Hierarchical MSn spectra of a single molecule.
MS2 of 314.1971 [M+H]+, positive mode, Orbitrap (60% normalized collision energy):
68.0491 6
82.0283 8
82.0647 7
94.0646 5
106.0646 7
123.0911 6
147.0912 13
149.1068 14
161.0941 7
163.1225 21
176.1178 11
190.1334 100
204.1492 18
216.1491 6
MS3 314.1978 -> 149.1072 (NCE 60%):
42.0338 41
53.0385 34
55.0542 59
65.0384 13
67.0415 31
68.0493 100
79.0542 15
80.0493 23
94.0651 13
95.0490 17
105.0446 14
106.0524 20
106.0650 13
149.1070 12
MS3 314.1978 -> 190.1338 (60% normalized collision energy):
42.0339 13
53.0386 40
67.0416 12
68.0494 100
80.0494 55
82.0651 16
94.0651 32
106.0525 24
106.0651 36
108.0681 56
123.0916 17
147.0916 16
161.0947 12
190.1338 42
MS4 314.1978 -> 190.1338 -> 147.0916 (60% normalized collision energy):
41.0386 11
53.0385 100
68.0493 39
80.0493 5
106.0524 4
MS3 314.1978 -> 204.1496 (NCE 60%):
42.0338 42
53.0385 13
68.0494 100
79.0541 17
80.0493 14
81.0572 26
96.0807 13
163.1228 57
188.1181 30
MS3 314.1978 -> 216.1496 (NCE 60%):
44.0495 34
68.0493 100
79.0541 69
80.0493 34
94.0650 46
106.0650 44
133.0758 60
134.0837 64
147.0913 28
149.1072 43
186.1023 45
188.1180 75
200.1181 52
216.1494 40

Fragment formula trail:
C17H24N5O+ -(C8H11N3O)-> C9H13N2+
C17H24N5O+ -(C6H8N2O)-> C11H16N3+ -(C2H5N)-> C9H11N2+
C17H24N5O+ -(C5H6N2O)-> C12H18N3+
C17H24N5O+ -(C4H6N2O)-> C13H18N3+
Predicted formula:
C17H23N5O
Structure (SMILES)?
Cc1nc(C2CC2)nc(N2CCN(Cc3cocn3)CC2)c1C
